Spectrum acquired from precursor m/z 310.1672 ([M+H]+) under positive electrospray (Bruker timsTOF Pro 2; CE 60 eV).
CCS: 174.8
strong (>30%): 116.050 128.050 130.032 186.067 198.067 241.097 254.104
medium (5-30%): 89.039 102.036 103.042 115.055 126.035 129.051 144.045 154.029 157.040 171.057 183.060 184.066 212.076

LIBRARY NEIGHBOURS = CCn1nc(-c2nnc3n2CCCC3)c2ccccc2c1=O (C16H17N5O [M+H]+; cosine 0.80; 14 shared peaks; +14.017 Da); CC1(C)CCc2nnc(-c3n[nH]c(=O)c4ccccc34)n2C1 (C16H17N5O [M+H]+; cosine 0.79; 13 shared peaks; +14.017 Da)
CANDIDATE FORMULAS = C14H28FNOS2 (+0.9 ppm), C16H24ClN3O (-2.8 ppm), C17H19N5O (+3.1 ppm), C9H20F5N5O (+3.6 ppm); 20 CHNOPSFCl formulas within 10 ppm
FORMULA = C17H19N5O
FRAGMENTS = 254.104 C13H12N5O+, 241.097 C12H11N5O+, 157.040 C9H5N2O+, 144.045 C9H6NO+
RDBE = 11
NAME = 4-{6,6-dimethyl-5H,6H,7H,8H-[1,2,4]triazolo[4,3-a]pyridin-3-yl}-2-methyl-1,2-dihydrophthalazin-1-one
SMILES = Cn1nc(-c2nnc3n2CC(C)(C)CC3)c2ccccc2c1=O
